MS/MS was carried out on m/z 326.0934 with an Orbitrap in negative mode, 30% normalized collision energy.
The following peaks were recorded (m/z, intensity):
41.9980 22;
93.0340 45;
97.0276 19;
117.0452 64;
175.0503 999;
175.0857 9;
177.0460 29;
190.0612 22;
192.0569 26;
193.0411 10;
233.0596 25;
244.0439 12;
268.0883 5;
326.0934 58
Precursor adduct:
[M-H]-
Monoisotopic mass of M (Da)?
327.1019
Formula:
C17H14FN3O3
Fragment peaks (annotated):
93.0340 C6H5O-
Anyone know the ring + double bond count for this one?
12
What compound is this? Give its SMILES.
O=C(COc1ccccc1)Nc1nnc(Cc2ccc(F)cc2)o1
